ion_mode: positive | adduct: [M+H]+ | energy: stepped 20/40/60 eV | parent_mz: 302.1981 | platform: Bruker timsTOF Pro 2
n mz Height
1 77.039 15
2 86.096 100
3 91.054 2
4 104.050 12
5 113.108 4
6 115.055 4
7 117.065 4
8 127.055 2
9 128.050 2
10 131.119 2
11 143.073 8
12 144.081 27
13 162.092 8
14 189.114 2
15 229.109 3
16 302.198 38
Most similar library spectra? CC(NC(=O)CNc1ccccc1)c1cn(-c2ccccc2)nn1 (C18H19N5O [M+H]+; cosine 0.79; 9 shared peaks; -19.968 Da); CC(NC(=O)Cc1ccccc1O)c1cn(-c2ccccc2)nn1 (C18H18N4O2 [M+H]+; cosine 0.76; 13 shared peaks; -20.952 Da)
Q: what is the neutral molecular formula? C16H23N5O
Q: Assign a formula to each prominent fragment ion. 229.109 C12H13N4O+, 113.108 C6H13N2+, 86.096 C5H12N+, 77.039 C6H5+
Any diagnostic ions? 77.039 = phenyl
Unsaturation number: 8
In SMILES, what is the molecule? CC(NC(=O)CN(C)C(C)C)c1cn(-c2ccccc2)nn1
